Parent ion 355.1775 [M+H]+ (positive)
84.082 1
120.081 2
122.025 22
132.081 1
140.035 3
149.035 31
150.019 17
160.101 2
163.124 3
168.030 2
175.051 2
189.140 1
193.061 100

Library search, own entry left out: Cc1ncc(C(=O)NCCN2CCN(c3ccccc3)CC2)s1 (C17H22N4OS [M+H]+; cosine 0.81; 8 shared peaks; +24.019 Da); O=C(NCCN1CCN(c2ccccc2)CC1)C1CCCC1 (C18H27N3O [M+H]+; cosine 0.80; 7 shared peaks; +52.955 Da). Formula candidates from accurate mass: C19H22N4O3 (+2.9 ppm), C11H23F5N4O3 (+3.4 ppm), C19H22F4N2 (-4.8 ppm), C14H28F2N4S2 (-6.0 ppm); 52 CHNOPSFCl formulas within 10 ppm. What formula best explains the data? C19H22N4O3. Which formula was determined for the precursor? C19H23N4O3+. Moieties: carboxylic acid; amide; tertiary amine; aniline nitrogen; benzene ring; pyridine; piperazine. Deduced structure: c1ccccc1N1CCN(CCNC(=O)c2ccc(C(=O)O)cn2)CC1. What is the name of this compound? 6-{[2-(4-phenylpiperazin-1-yl)ethyl]carbamoyl}pyridine-3-carboxylic acid. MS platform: Bruker timsTOF Pro 2. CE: 40 eV. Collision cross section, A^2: 192.1.
